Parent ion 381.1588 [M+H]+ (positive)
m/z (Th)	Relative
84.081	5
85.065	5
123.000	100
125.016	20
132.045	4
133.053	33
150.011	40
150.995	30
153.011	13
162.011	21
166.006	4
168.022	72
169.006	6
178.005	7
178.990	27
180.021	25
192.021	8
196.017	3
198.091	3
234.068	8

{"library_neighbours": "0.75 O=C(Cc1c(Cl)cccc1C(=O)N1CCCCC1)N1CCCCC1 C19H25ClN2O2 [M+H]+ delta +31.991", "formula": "C19H25ClN2O4", "smiles": "CC1(CO)CCN1C(=O)Cc1c(Cl)cccc1C(=O)N1CCC1(C)CO", "instrument": "Bruker timsTOF Pro 2", "collision_energy": "60 eV", "ccs": "188.2"}
